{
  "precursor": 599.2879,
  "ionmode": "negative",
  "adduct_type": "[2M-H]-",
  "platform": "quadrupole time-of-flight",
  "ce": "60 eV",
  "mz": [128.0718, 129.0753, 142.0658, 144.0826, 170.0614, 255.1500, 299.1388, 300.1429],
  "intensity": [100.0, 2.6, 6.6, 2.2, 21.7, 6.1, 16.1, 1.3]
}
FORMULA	C17H20N2O3
RDBE	9
SMILES	Cc1cccc2[nH]cc(CC(=O)N3CCC(C(=O)O)CC3)c12
